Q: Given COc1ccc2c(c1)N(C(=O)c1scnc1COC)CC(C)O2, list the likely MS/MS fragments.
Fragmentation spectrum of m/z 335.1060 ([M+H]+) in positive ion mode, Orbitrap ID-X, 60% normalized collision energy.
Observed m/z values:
70.9948; 29% | 98.0056; 53% <C4H4NS+> | 126.0006; 100% <C5H4NOS+> | 162.0548; 32% <C9H8NO2+> | 175.0086; 19% | 176.0707; 17% <C10H10NO2+> | 188.0164; 42% | 190.0321; 15% | 203.0035; 18% | 204.0113; 15% | 218.0267; 32% | 259.0537; 20% <C13H11N2O2S+>
